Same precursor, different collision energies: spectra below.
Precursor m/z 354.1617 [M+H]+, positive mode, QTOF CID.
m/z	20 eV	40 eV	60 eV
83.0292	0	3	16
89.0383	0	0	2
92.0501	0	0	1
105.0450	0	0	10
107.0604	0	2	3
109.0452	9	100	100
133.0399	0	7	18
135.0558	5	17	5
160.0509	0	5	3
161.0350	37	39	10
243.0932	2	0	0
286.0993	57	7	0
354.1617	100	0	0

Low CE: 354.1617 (C20H21FN3O2+) most intense. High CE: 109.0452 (C7H6F+) most intense.
Formula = C20H20FN3O2
Smiles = O=C(c1ccc2[nH]c(=O)[nH]c2c1)N(Cc1cccc(F)c1)C1CCCC1
Name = N-cyclopentyl-N-[(3-fluorophenyl)methyl]-2-oxo-2,3-dihydro-1H-1,3-benzodiazole-5-carboxamide
